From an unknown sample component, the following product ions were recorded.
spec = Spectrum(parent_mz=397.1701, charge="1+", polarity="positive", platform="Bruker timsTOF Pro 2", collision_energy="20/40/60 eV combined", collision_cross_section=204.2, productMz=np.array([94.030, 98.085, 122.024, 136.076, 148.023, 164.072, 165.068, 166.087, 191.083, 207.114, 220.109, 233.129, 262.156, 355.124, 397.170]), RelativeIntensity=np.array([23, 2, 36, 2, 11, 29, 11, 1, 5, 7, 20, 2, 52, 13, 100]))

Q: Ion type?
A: [M+H]+
Q: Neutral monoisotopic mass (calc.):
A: 396.1620
Q: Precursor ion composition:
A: C21H25N4O2S+
Q: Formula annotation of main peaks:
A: 262.156 C14H20N3O2+, 164.072 C9H10NO2+, 122.024 C6H4NO2+
Q: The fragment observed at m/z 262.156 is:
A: C14H20N3O2+
Q: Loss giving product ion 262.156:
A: C7H5NS
Q: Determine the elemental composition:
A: C21H24N4O2S
Q: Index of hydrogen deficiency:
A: 12
Q: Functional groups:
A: amide, tertiary amine, benzene ring, pyridine, piperazine, thiazole
Q: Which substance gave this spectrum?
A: 2-({4-[5-(propan-2-yloxy)pyridine-3-carbonyl]piperazin-1-yl}methyl)-1,3-benzothiazole
Q: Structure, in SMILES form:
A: CC(C)Oc1cncc(C(=O)N2CCN(Cc3nc4ccccc4s3)CC2)c1
